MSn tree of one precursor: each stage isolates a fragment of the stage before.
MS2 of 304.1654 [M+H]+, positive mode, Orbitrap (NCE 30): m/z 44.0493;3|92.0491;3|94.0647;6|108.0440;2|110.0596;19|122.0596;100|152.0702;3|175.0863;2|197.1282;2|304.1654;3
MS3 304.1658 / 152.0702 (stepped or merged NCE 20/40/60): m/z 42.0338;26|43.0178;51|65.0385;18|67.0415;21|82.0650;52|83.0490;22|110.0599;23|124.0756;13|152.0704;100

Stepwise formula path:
C16H22N3O3+, minus C8H12N2O gives C8H10NO2+
1. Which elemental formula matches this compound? C16H21N3O3
2. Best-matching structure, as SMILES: COc1ncccc1CN(C)C(=O)CCc1c(C)noc1C
3. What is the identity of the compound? 3-(3,5-DIMETHYL-1,2-OXAZOL-4-YL)-N-[(2-METHOXYPYRIDIN-3-YL)METHYL]-N-METHYLPROPANAMIDE
